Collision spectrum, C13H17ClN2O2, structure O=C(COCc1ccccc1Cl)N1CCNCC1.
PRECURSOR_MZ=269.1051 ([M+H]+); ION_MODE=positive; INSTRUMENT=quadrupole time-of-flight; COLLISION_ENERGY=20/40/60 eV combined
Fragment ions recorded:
89.0387; 105
98.9998; 65
125.0157; 999
143.0819; 20
269.1062; 48
